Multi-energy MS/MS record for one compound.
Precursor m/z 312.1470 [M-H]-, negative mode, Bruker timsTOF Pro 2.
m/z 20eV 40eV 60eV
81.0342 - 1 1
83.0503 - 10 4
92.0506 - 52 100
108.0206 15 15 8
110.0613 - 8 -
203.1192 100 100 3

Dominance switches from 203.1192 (C12H15N2O-) to 92.0506 (C6H6N-) across the collision energy range.
Formula	C16H19N5O2
Smiles	O=C(Nc1ccccc1)C1CCCN(C(=O)Nc2cn[nH]c2)C1
